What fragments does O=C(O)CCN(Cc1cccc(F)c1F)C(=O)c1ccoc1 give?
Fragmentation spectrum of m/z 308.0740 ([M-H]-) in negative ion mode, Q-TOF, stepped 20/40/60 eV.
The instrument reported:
{73.0085, 4}
{93.0151, 21}
{100.0192, 25}
{113.0214, 43}
{120.0258, 100}
{133.0458, 2}
{134.0414, 2}
{148.0201, 5}
{168.0267, 2}
{168.0451, 4}
{169.0292, 6}
{188.0512, 4}
{196.0398, 4}
{216.0471, 19}
{236.0533, 95}
{308.0752, 11}
Collision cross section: 169.0
